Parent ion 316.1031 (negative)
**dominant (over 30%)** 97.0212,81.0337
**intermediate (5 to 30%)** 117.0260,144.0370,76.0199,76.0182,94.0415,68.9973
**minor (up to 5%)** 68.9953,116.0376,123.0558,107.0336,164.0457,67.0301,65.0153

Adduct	[M-H]-
Neutral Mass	317.1100
Candidate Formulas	C12H14F3N5O2 (+1.3 ppm), C14H20FNO4S (+2.1 ppm), C17H17ClFN3 (+2.8 ppm), C10H19N7OS2 (+3.6 ppm), C14H17F2NO5 (+9.1 ppm); 47 CHNOPSFCl formulas within 10 ppm
Formula	C12H14F3N5O2
Fragments	144.0370 C5H4F2N3-; 81.0337 C5H5O-; 76.0182 C5H2N-
Smiles	Cc1noc(C)c1CNC(=O)Nc1cnn(CC(F)(F)F)c1
Instrument	Bruker timsTOF Pro 2
Collision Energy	40 eV
Ccs	172.9
